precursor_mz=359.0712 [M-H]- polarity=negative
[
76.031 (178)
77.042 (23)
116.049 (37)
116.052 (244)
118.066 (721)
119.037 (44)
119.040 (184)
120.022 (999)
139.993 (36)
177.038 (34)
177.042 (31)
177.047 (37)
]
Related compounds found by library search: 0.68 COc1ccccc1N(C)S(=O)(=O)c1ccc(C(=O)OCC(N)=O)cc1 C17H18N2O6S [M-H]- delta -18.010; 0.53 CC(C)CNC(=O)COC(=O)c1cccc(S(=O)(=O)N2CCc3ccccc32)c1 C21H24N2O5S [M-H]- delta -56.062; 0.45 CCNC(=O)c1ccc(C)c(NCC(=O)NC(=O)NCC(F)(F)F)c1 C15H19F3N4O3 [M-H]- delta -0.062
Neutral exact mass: 360.0780
Elemental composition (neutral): C17H16N2O5S
Fragment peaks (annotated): 139.993 C6H4O2S-, 120.022 C7H4O2-, 118.066 C8H8N-, 116.049 C8H6N-, 76.031 C6H4-
Give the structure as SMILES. NC(=O)COC(=O)c1cccc(S(=O)(=O)N2CCc3ccccc32)c1
MS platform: Bruker timsTOF Pro 2
Which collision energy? 60 eV
CCS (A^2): 177.9
